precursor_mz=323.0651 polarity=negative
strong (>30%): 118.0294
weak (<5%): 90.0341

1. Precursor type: [M-H]-
2. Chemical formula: C15H11F3N2O3
3. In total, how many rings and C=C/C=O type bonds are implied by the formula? 10
4. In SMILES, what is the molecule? N#Cc1cccc(OCc2ccoc2C(=O)NCC(F)(F)F)c1
5. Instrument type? Bruker timsTOF Pro 2
6. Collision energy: 40 eV
7. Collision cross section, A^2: 179.7
